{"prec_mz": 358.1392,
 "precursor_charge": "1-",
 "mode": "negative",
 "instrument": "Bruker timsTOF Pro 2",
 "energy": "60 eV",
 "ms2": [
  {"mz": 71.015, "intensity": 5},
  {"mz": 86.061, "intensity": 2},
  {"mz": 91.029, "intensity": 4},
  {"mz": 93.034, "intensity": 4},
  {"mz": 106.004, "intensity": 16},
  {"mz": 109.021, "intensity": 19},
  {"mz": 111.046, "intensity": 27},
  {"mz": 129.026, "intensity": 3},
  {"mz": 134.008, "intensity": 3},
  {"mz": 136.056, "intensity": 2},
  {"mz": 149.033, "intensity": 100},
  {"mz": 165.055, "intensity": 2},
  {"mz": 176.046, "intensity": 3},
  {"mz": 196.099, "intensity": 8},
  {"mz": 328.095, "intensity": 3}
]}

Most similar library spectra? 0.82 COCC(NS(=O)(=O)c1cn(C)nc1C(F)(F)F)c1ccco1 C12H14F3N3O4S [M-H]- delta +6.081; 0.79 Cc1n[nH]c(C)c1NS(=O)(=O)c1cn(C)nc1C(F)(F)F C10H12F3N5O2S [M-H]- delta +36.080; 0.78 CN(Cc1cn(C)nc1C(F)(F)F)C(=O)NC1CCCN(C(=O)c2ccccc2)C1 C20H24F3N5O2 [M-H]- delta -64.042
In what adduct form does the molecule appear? [M-H]-
Candidate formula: C16H20F3N3O3
Label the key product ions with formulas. 196.099 C10H14NO3-, 149.033 C5H4F3N2-, 129.026 C5H3F2N2-, 111.046 C6H7O2-, 109.021 C5H2FN2-, 93.034 C6H5O-, 91.029 C5H3N2-, 71.015 C3H3O2-
RDBE: 7
Deduced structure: c1(CN(C)C(=O)C2CC3(CC(C(=O)O)C3)C2)cn(C)nc1C(F)(F)F
Exam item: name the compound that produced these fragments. 6-[methyl({[1-methyl-3-(trifluoromethyl)-1H-pyrazol-4-yl]methyl})carbamoyl]spiro[3.3]heptane-2-carboxylic acid
